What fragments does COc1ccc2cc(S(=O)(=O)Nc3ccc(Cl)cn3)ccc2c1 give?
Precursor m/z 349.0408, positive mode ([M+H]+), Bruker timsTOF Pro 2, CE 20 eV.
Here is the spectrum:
157.0652 318 C11H9O+
158.0726 220
173.0606 152
190.9680 23 C5H4ClN2O2S+
221.0272 313 C11H9O3S+
283.0633 246
285.0671 127 C15H13N2O2S+
349.0408 999 C16H14ClN2O3S+
Collision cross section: 181.1
